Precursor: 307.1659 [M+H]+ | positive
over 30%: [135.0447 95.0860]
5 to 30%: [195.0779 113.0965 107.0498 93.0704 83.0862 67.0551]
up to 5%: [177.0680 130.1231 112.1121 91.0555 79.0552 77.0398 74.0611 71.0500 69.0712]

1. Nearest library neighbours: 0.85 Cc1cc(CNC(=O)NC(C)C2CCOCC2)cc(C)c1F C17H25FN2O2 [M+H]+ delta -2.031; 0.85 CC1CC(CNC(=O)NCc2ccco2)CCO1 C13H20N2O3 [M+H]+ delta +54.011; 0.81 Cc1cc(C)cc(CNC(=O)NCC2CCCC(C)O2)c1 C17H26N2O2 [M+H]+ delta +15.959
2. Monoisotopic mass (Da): 306.1580
3. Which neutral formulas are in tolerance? C9H22N8O2S (-0.1 ppm), C16H22N2O4 (+2.2 ppm), C17H18N6 (-2.2 ppm), C11H23ClN6O2 (+5.0 ppm), C7H21F3N8S (+7.9 ppm); 24 CHNOPSFCl formulas within 10 ppm
4. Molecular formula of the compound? C16H22N2O4
5. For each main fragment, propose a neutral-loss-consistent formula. 195.0779 C9H11N2O3+, 135.0447 C8H7O2+, 113.0965 C7H13O+, 107.0498 C7H7O+, 95.0860 C7H11+, 93.0704 C7H9+, 83.0862 C6H11+, 67.0551 C5H7+
6. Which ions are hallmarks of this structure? 91.0555 = benzyl/tropylium; 77.0398 = phenyl
7. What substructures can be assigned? carboxylic acid, urea, benzene ring
8. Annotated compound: 4-({[(2-ethyloxan-4-yl)carbamoyl]amino}methyl)benzoic acid
9. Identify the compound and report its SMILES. CCC1CC(NC(=O)NCc2ccc(C(=O)O)cc2)CCO1
10. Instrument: Bruker timsTOF Pro 2
11. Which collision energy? 40 eV
12. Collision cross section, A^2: 259.3
